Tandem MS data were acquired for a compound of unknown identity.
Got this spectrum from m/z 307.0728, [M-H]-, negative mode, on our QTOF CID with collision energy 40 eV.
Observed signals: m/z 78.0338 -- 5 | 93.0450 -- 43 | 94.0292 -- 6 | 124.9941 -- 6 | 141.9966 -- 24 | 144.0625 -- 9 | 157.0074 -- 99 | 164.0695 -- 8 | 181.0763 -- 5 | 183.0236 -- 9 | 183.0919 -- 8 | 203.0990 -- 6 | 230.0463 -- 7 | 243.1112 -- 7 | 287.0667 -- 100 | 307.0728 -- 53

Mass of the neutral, [M-H]- basis: 307.0728 + 1.0073 = 308.0801 Da
There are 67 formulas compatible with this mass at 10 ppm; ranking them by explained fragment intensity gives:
C12H15F3N2O2S -1.8 ppm, 81%
C8H14FN6O4P +0.8 ppm, 68%
C10H9F5N6 -2.6 ppm, 67%
C9H13F5N2O4 +1.7 ppm, 66%
Note: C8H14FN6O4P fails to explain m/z 144.0625, but C12H15F3N2O2S accounts for it as C7H8F2N-.
Best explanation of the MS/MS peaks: C12H15F3N2O2S (-1.8 ppm, RDBE 5).
My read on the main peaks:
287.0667 C12H13F2N2O2S-, loss of hydrogen fluoride (FH)
183.0236 C7H7N2O2S-, loss of C5H7F3
157.0074 C5H5N2O2S-, loss of C7H9F3
144.0625 C7H8F2N-, loss of C5H6FNO2S
141.9966 C5H4NO2S-, loss of C7H10F3N
Note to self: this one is O=S(=O)(NC1CCC(C(F)(F)F)CC1)c1cccnc1, C12H15F3N2O2S.
